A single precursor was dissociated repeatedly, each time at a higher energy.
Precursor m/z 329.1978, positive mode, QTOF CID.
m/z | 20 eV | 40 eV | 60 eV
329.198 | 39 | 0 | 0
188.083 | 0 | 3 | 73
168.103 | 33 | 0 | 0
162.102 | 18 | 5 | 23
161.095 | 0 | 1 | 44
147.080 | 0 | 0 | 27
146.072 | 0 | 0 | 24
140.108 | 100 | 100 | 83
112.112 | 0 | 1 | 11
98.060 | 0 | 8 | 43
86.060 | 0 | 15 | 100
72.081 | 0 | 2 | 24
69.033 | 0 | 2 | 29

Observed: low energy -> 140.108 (C8H14NO+) base peak; high energy -> 86.060 (C4H8NO+) base peak.
ADDUCT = [M+H]+
FRAGMENTS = 188.083 C10H10N3O+; 168.103 C9H14NO2+; 162.102 C9H12N3+; 146.072 C8H8N3+; 140.108 C8H14NO+; 112.112 C7H14N+; 98.060 C5H8NO+; 86.060 C4H8NO+
FORMULA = C18H24N4O2
SMILES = Cc1nc2cc(NC(=O)C(C(C)C)N3CCCC3=O)ccc2n1C
